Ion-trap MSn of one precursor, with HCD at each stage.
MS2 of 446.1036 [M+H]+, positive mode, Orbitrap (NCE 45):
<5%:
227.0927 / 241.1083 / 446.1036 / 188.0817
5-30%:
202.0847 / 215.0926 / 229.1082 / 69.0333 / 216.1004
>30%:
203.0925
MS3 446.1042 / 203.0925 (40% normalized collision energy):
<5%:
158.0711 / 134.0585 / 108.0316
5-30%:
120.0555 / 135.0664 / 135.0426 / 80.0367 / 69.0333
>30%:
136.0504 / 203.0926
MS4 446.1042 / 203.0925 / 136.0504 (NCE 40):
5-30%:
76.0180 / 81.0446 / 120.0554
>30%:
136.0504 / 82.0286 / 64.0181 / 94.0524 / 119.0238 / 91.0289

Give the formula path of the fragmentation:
C20H21ClN5O3S+, minus C10H10ClNO2S gives C10H11N4O+
Q: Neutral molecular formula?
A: C20H20ClN5O3S
Q: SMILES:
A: O=S(=O)(c1cccc(Cl)c1)N1CCN(c2ccc(-c3noc(C4CC4)n3)cn2)CC1
